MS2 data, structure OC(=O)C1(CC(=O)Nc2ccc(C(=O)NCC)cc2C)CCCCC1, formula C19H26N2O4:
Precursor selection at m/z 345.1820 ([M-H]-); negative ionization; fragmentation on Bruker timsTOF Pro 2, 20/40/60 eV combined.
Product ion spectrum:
106.0657	29
167.0711	16
177.1030	100
301.1920	3
327.1704	6
345.1814	43
